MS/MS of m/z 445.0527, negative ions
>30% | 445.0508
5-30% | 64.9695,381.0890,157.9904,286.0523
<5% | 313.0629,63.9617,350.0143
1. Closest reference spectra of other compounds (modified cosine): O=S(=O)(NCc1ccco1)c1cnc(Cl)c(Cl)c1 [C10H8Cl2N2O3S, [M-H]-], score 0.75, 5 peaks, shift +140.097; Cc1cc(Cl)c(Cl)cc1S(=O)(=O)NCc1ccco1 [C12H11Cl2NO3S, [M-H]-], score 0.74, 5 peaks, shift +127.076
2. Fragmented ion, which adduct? [M-H]-
3. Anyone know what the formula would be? C20H18N2O6S2
4. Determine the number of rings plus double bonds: 13
5. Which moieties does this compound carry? sulfonamide, benzene ring, furan
6. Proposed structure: o1cccc1CNS(=O)(=O)c1cccc2c(S(=O)(=O)NCc3ccco3)cccc12
7. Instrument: Orbitrap ID-X
8. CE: 20% (normalized)
